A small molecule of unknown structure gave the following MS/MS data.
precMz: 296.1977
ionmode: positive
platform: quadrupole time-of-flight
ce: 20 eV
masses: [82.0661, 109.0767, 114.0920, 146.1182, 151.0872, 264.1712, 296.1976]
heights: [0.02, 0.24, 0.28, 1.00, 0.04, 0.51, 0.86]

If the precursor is [M+H]+, then M = 296.1977 - 1.0073 = 295.1904 Da.
A 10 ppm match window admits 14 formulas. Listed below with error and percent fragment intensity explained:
C12H26FN3O4 -1.1 ppm, 86%
C13H30NO4P -2.8 ppm, 61%
C15H25N3O3 +2.8 ppm, 100%
C9H26N7O2P +6.3 ppm, 87%
C8H22FN9O2 +8.0 ppm, 87%
Most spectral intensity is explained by C15H25N3O3; it sits at +2.8 ppm with RDBE 5.
Working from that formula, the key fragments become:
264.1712 C14H22N3O2+, loss of methanol (CH4O)
151.0872 C8H11N2O+, loss of C7H15NO2
146.1182 C7H16NO2+, loss of C8H10N2O
114.0920 C6H12NO+, loss of C9H14N2O2
109.0767 C6H9N2+, loss of C9H17NO3
Solution: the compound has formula C15H25N3O3 and SMILES COCC1CC(OC)CN1C(=O)CCc1cnn(C)c1C.
